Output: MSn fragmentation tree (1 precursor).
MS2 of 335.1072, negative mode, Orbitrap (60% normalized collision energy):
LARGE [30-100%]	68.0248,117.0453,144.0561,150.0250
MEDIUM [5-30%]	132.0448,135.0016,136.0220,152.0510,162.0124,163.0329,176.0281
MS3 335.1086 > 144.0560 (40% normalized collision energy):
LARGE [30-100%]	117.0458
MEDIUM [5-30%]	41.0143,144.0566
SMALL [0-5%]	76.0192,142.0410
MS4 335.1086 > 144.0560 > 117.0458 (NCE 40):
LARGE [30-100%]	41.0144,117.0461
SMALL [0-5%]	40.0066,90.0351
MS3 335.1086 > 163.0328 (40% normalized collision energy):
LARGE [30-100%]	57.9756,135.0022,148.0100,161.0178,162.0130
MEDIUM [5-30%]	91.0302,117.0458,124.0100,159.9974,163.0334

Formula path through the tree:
C17H15N6S- -(C9H9N3S)-> C8H6N3- -(CHN)-> C7H5N2-
C17H15N6S- -(C9H8N4)-> C8H7N2S-
Q: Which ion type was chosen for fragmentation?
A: [M-H]-
Q: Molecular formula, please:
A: C17H16N6S
Q: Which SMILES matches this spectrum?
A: CCc1cc2c(NCc3ccc(-n4cncn4)cc3)ncnc2s1
